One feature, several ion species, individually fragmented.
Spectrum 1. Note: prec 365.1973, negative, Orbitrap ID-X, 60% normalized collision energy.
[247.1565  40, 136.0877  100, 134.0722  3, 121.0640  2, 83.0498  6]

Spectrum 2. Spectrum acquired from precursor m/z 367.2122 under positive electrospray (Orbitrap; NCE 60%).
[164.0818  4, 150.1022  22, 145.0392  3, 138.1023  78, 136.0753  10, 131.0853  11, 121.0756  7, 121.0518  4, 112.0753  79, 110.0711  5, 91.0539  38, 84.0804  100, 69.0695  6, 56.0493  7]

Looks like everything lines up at 366.2046 from 365.1973 as [M-H]-; 366.2049 from 367.2122 as [M+H]+ neutral.
1. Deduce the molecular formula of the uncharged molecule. C21H26N4O2
2. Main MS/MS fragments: from the [M-H]- precursor, 247.1565 C13H19N4O-, 136.0877 C7H10N3-, 83.0498 C5H7O-
3. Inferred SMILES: Cn1nc2c(c1NC(=O)C1CCCN(C(=O)Cc3ccccc3)C1)CCC2
